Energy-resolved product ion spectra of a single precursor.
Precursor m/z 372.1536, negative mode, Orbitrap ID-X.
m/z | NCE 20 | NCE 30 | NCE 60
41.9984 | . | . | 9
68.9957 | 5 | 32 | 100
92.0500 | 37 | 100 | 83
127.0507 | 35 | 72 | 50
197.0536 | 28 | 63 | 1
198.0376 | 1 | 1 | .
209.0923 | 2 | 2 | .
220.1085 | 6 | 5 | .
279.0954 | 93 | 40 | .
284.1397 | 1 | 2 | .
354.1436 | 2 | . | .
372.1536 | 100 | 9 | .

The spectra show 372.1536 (C17H21F3N3O3-) as the strongest signal at low energy, with 68.9957 (CF3-) taking its place at high energy.
1. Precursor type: [M-H]-
2. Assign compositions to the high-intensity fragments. 127.0507 C5H7N2O2-; 92.0500 C6H6N-; 68.9957 CF3-
3. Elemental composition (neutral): C17H22F3N3O3
4. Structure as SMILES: CC(C)(NC(=O)C(F)(F)F)C(=O)N1CCC(O)(Cc2ccccn2)CC1
